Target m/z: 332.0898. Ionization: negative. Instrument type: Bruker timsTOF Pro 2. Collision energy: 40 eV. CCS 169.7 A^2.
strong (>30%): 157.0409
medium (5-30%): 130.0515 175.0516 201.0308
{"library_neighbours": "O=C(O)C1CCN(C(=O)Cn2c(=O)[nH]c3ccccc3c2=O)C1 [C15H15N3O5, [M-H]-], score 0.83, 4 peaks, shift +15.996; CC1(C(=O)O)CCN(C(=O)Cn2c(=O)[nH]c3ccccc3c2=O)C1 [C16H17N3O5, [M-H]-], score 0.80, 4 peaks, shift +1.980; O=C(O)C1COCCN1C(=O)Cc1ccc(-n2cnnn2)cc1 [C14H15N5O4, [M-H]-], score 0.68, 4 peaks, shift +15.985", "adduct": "[M-H]-", "formula": "C15H15N3O6", "precursor_ion": "C15H14N3O6-", "groups": "carboxylic acid; amide; benzene ring; morpholine; pyrimidine", "smiles": "O=C(O)C1COCCN1C(=O)Cn1c(=O)[nH]c2ccccc2c1=O"}
